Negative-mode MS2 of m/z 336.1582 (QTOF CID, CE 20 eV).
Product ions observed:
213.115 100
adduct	[M-H]-
candidate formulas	C19H22F3NO (+0.4 ppm), C17H19N7O (+1.1 ppm), C9H23F4N7S (-5.0 ppm), C8H22F3N7O4 (-9.1 ppm); 38 CHNOPSFCl formulas within 10 ppm
formula	C17H19N7O
fragments	213.115 C12H13N4-
groups	urea, benzene ring, pyrrolidine, pyrazole
smiles	Cn1ccc(NC(=O)N2CCCC2c2nc(-c3ccccc3)n[nH]2)n1
